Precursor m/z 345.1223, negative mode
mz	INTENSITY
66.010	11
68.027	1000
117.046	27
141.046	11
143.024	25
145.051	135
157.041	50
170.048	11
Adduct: [M-H]-
Formula: C17H14N8O
Smiles: Cn1cnnc1-c1cccc(NC(=O)c2ccnc(-n3cncn3)c2)c1
Instrument: Bruker timsTOF Pro 2
Collision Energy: 60 eV
Ccs: 186.6
